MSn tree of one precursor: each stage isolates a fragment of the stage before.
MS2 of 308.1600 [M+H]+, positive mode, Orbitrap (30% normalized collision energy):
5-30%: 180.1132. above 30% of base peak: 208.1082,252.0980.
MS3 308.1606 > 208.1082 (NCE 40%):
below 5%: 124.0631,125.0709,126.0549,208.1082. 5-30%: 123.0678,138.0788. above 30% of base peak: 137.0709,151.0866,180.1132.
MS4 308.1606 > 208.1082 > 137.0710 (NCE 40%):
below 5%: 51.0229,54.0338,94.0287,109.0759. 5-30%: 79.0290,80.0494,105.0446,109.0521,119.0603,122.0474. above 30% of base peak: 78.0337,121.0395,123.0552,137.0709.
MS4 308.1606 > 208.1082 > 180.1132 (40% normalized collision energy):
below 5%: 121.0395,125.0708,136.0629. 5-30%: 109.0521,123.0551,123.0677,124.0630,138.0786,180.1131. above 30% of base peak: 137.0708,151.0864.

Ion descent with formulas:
C15H22N3O4+ -(C5H8O2)-> C10H14N3O2+ -(C3H5NO)-> C7H9N2O+
C15H22N3O4+ -(C5H8O2)-> C10H14N3O2+ -(CO)-> C9H14N3O+
Formula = C15H21N3O4
Smiles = c1c(N2CCN(C(=O)OC(C)(C)C)CC2=O)ccnc1OC
